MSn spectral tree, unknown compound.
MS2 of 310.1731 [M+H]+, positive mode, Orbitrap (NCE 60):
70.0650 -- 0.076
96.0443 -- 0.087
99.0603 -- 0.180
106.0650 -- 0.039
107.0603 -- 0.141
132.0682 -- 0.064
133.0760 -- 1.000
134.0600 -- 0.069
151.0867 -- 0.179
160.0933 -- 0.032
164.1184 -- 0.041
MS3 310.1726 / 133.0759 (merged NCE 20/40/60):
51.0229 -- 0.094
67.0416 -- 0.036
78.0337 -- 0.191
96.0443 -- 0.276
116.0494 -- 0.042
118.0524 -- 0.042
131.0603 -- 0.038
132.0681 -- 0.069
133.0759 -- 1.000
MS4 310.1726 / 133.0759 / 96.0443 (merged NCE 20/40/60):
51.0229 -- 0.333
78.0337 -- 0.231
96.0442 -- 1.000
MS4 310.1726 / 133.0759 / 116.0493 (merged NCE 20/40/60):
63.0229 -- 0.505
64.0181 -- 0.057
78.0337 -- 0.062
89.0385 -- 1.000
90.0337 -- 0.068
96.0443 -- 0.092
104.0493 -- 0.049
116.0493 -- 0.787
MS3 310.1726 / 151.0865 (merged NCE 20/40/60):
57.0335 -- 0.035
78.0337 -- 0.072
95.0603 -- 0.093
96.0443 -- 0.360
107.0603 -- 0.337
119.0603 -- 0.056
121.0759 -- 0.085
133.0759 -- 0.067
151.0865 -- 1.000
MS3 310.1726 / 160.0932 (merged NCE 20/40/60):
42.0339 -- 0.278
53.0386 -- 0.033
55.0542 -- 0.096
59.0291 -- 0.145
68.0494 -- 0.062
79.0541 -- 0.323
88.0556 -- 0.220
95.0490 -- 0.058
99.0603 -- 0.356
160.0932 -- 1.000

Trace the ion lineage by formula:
C16H22F2N3O+, minus C8H13F2NO gives C8H9N2+, minus H3N gives C8H6N+
C16H22F2N3O+, minus C8H11F2N gives C8H11N2O+
C16H22F2N3O+, minus C8H10N2O gives C8H12F2N+
{"formula": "C16H21F2N3O", "smiles": "c1cccc(N2CC(N(C)C(=O)C3CCC(F)(F)CC3)C2)n1"}
